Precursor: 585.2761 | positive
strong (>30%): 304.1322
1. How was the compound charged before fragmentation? [2M+Na]+
2. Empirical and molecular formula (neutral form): C15H20FNO3
3. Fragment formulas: 304.1322 C15H20FNNaO3+
4. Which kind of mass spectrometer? Bruker timsTOF Pro 2
5. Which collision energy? 20/40/60 eV combined
6. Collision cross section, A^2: 232.0
